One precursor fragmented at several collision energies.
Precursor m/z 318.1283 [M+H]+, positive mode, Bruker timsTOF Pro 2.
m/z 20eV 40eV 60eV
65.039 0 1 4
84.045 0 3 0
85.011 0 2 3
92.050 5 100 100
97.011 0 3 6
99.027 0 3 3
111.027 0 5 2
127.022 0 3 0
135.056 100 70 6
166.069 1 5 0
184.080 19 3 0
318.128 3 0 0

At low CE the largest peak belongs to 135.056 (C7H7N2O+); by high CE, 92.050 (C6H6N+) is largest.
{"fragments": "184.080 C9H14NOS+; 135.056 C7H7N2O+; 92.050 C6H6N+", "formula": "C16H19N3O2S", "smiles": "CC1CN(C(=O)NCc2ccccn2)CC(c2ccsc2)O1", "name": "2-methyl-N-[(pyridin-2-yl)methyl]-6-(thiophen-3-yl)morpholine-4-carboxamide"}
